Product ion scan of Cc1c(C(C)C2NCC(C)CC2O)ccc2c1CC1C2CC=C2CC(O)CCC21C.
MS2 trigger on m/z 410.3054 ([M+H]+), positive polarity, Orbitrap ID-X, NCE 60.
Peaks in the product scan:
84.0807:100,
114.0913:37,
295.2059:35,
157.1012:29,
171.1169:28,
133.1012:23,
131.0856:18,
159.1168:16,
124.1121:15,
85.0647:13,
169.1013:9,
67.0542:8,
183.1170:8,
145.1012:7,
105.0699:7,
57.0699:5
